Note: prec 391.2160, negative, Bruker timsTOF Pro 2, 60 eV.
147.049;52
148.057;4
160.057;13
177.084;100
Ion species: [M+HCOO]-. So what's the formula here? C19H27FN4O. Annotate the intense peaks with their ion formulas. 177.084 C10H10FN2-, 160.057 C10H7FN-, 147.049 C9H6FN-. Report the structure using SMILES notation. CCCN1CCC(NC(=O)NCCc2c[nH]c3ccc(F)cc23)CC1.
